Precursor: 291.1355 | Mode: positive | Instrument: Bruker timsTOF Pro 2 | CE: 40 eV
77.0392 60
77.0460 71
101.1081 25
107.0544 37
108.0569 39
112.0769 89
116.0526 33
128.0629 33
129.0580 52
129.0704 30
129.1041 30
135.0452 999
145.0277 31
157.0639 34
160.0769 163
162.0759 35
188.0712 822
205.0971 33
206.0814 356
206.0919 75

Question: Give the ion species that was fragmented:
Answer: [M+H]+
Question: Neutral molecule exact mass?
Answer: 290.1267
Question: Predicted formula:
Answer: C15H18N2O4
Question: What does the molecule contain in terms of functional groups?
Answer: carboxylic acid, amide, lactam, benzene ring, piperazine
Question: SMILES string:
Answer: c1ccc(C(=O)O)cc1CC(=O)N1CCNC(=O)C1(C)C
Question: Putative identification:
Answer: 3-[2-(2,2-dimethyl-3-oxopiperazin-1-yl)-2-oxoethyl]benzoic acid
